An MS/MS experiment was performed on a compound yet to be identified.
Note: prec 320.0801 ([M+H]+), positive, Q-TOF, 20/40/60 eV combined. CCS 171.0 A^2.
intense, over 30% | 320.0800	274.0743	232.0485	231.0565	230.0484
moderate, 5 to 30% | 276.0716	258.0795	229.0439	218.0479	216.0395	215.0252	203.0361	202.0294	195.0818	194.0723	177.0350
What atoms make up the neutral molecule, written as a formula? C15H14ClN3O3. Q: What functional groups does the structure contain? carboxylic acid, alcohol, nitrile, benzene ring, pyridine, aryl chloride. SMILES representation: Cc1cc(Cl)c2ncc(C#N)c(NCC(C)(O)C(=O)O)c2c1.
